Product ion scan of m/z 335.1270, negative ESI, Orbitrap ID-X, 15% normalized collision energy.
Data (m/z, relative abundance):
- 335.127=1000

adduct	[M+Cl]-
candidate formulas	C11H20F4N4O (+0.9 ppm), C15H24O6 (+1.0 ppm), C16H28OS2 (-1.9 ppm), C16H20N4O2 (-3.4 ppm), C10H25ClN4O4 (+3.9 ppm); 15 CHNOPSFCl formulas within 5 ppm
formula	C16H20N4O2
